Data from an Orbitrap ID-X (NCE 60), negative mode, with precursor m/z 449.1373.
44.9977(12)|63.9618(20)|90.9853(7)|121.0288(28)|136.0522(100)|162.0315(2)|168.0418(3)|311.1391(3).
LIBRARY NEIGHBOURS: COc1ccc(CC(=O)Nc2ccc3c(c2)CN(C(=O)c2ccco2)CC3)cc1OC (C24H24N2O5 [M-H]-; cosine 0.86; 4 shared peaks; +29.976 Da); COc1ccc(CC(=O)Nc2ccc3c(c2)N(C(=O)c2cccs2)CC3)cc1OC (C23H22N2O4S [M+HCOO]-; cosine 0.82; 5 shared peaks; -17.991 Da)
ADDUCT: [M+HCOO]-
CANDIDATE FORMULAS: C14H25N6O4PS (-1.1 ppm), C15H28Cl2F2N4S (+2.8 ppm), C20H24N2O5S (-3.7 ppm), C17H26Cl2F4N2 (-4.5 ppm); 81 CHNOPSFCl formulas within 5 ppm
FORMULA: C20H24N2O5S
FRAGMENTS: 136.0522 C8H8O2-; 121.0288 C7H5O2-; 90.9853 C2H3O2S-; 63.9618 O2S-
SMILES: COc1ccc(CC(=O)Nc2cc(N3CCCS3(=O)=O)ccc2C)cc1OC
